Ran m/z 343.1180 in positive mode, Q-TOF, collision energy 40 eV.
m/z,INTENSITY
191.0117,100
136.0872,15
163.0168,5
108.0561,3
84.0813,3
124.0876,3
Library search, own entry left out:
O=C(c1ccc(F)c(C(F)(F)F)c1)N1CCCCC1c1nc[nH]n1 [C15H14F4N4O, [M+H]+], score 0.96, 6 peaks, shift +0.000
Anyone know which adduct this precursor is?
[M+H]+
Molecular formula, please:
C15H14F4N4O
Annotate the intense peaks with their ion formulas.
191.0117 C8H3F4O+, 163.0168 C7H3F4+, 136.0872 C7H10N3+
Which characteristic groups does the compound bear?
amide; benzene ring; piperidine; trifluoromethyl; aryl fluoride
Deduced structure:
O=C(c1cccc(C(F)(F)F)c1F)N1CCCCC1c1nc[nH]n1
Compound:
1-[2-fluoro-3-(trifluoromethyl)benzoyl]-2-(1H-1,2,4-triazol-3-yl)piperidine
